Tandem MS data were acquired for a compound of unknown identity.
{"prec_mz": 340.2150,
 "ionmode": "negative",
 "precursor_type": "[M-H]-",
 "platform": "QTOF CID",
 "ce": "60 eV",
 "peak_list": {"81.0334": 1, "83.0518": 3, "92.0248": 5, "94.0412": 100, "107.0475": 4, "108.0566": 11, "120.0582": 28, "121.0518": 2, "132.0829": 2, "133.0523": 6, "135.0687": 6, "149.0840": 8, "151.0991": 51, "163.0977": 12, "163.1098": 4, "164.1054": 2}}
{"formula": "C19H27N5O", "rdbe": "9", "smiles": "CC(C)N(Cc1ccccc1)C(=O)CN1CCC(c2nnc[nH]2)CC1", "name": "N-benzyl-N-(propan-2-yl)-2-[4-(4H-1,2,4-triazol-3-yl)piperidin-1-yl]acetamide"}
